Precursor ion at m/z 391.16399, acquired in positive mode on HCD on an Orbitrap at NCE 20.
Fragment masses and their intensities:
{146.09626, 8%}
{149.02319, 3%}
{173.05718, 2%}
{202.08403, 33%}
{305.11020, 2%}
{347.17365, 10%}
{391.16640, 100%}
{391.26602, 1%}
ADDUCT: [M+H]+
CANDIDATE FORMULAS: C15H26N4O6S (-1.5 ppm), C21H24F2N2OS (-2.6 ppm), C21H21F3N2O2 (+3.1 ppm), C16H27F4O4P (-4.1 ppm), C19H32ClO2PS (+4.6 ppm); 61 CHNOPSFCl formulas within 5 ppm
FORMULA: C21H21F3N2O2
FRAGMENTS: 347.17365 C20H22F3N2+, 202.08403 C10H11F3N+, 146.09626 C10H12N+
NEUTRAL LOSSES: CO2 (carbon dioxide) to 347.17365
CLASS: Benzoxazines
SMILES: O=C1Nc2ccccc2C2(CCN(CCc3ccc(C(F)(F)F)cc3)CC2)O1
